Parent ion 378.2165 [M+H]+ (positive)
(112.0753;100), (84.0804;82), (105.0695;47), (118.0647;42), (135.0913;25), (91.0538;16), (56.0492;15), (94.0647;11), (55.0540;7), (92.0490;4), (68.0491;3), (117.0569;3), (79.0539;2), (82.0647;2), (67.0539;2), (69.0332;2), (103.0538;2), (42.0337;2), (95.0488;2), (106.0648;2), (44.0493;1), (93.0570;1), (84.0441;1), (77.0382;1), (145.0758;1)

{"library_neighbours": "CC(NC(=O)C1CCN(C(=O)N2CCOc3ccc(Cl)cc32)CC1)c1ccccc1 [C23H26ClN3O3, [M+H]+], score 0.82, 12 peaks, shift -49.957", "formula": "C23H27N3O2", "diagnostic_ions": "91.0538 = benzyl/tropylium; 84.0804 = tetrahydropyridinium (piperidine type)", "rdbe": "12", "smiles": "O=C(NC1CC1c1cccnc1)C1CCN(C(=O)CCc2ccccc2)CC1", "instrument": "Orbitrap ID-X", "collision_energy": "NCE 60%"}
